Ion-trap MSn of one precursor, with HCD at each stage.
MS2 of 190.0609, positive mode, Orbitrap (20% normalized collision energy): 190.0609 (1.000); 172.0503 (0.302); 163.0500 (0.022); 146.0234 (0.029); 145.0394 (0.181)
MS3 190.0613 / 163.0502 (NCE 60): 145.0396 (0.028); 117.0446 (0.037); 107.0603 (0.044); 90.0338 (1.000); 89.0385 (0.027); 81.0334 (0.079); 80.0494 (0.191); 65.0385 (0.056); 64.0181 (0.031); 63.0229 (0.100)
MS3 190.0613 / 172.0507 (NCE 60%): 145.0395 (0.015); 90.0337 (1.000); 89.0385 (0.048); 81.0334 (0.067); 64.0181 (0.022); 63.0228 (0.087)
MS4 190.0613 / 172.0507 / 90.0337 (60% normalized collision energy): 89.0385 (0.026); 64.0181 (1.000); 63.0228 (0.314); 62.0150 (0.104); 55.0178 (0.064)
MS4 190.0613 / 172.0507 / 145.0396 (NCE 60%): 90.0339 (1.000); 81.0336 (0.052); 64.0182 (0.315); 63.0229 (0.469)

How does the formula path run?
C9H8N3O2+, minus CHN gives C8H7N2O2+
C9H8N3O2+, minus H2O gives C9H6N3O+, minus CHN gives C8H5N2O+
{"adduct": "[M+H]+", "formula": "C9H7N3O2", "smiles": "O=C(O)c1ccccc1-n1cncn1"}
